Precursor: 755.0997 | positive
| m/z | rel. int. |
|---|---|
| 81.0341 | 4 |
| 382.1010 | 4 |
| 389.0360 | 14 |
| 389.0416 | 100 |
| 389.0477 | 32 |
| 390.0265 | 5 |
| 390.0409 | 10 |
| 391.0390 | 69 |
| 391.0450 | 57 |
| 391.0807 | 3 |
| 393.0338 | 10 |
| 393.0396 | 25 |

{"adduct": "[2M+Na]+", "formula": "C17H16Cl2N2O3", "fragments": "81.0341 C5H5O+", "smiles": "O=C(c1cc(C2CC2)on1)N1CCC(Oc2ccc(Cl)c(Cl)c2)C1", "instrument": "Bruker timsTOF Pro 2", "collision_energy": "40 eV", "ccs": "260.4"}
